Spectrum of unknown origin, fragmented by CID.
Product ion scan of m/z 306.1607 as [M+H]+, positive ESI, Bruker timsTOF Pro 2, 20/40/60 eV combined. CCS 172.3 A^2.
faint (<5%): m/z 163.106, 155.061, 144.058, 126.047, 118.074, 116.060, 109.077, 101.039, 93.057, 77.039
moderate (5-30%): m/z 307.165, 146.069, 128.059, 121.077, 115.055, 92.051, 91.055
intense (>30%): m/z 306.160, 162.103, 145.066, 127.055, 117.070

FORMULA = C19H19N3O
SMILES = N#CCCN(Cc1ccccn1)C(=O)C1CC1c1ccccc1
